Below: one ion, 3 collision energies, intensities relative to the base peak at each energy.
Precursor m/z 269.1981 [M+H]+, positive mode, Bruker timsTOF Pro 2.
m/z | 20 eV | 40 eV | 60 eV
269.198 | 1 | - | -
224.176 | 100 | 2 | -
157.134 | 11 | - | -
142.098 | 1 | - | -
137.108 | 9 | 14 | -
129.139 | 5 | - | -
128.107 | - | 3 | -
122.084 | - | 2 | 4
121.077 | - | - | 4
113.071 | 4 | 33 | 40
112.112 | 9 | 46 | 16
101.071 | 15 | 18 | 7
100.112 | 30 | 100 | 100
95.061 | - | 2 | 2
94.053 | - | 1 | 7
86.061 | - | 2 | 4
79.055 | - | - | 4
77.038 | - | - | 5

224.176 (C12H22N3O+) rules the low-energy spectrum, and 100.112 (C6H14N+) rules the high-energy one.
fragments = 224.176 C12H22N3O+; 157.134 C8H17N2O+; 137.108 C8H13N2+; 113.071 C5H9N2O+; 112.112 C7H14N+; 101.071 C4H9N2O+; 100.112 C6H14N+
formula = C13H24N4O2
smiles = CC(C)CC(C)(NCc1nnc(C(C)C)o1)C(N)=O
